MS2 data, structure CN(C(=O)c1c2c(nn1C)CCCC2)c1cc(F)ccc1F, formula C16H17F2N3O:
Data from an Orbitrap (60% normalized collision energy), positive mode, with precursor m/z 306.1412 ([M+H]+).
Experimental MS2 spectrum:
+++ (> 30 %): 142.0459
++ (5–30 %): 101.0193,113.0393,123.0349,129.0143,155.0173,170.0409
+ (≤ 5 %): 114.0272,115.0350,122.0396,163.0863
